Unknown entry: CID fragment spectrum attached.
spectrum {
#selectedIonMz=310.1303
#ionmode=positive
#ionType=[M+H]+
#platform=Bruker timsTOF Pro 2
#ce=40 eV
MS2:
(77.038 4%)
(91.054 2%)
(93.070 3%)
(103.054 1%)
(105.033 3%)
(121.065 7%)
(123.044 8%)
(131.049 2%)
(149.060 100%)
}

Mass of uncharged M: 309.1226
Precursor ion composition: C16H16N5O2+
Which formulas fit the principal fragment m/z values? 149.060 C9H9O2+, 123.044 C7H7O2+, 121.065 C8H9O+, 77.038 C6H5+
Peak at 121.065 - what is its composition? C8H9O+
Which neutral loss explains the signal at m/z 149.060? C7H7N5
What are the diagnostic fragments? 91.054 = benzyl/tropylium; 77.038 = phenyl
Provide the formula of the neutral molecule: C16H15N5O2
What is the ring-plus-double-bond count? 12
Moieties: aniline nitrogen, benzene ring, pyrazole
Output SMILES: c1cnn(-c2cncc(NCc3ccc4c(c3)OCCO4)n2)c1
